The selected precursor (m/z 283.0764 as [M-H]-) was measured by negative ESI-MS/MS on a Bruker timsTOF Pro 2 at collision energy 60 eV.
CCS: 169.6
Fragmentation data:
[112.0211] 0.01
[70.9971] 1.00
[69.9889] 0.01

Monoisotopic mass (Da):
284.0831
Formula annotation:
C12H16N2O4S
Anyone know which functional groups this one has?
carboxylic acid, amide, methoxy, pyrrolidine, thiazole
Structure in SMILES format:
n1c(C)sc(C(=O)N2CCC(OC)(C(=O)O)C2)c1C
Library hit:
1-(2,4-dimethyl-1,3-thiazole-5-carbonyl)-3-methoxypyrrolidine-3-carboxylic acid
